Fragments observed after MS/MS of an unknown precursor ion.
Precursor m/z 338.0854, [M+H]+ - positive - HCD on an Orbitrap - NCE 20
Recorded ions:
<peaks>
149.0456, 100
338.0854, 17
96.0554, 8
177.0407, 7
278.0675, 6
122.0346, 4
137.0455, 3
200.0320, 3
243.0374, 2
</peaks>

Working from [M+H]+: M = 338.0854 - 1.0073 = 337.0781 Da.
44 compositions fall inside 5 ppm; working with C14H10F3N5O2 (-1.6 ppm; RDBE 11).
Candidate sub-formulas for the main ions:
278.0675 C14H8N5O2+, loss of F3H3
177.0407 C7H5N4O2+, loss of C7H6F3N
149.0456 C6H5N4O+, loss of C8H6F3NO
137.0455 C5H5N4O+, loss of C9H6F3NO
Match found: C14H10F3N5O2 / O=C(Cn1nc2ncccn2c1=O)Nc1ccccc1C(F)(F)F
